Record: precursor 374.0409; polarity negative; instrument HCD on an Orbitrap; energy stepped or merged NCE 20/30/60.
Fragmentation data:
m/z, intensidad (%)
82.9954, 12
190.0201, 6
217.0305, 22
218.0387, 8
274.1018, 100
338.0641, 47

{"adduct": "[M+Cl]-", "neutral_losses": "ClH (hydrogen chloride) to 338.0641", "formula": "C14H17N3O3S2", "smiles": "CC(C)(C)n1nc2c(c1NC(=O)c1cccs1)CS(=O)(=O)C2"}
